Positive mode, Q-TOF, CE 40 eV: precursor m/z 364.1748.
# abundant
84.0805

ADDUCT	[M+Na]+
CANDIDATE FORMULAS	C18H23N5O2 (+1.2 ppm), C13H26F3N5S (-1.5 ppm), C12H29Cl2N7 (-1.7 ppm), C14H29ClFN3O3 (-7.5 ppm), C16H22F3N5 (+8.4 ppm); 32 CHNOPSFCl formulas within 10 ppm
FORMULA	C18H23N5O2
FRAGMENTS	84.0805 C5H10N+
DIAGNOSTIC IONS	84.0805 = tetrahydropyridinium (piperidine type)
SMILES	c1(C2CCCCN2C(=O)CCC2(CCC#C)N=N2)noc(C2CC2)n1
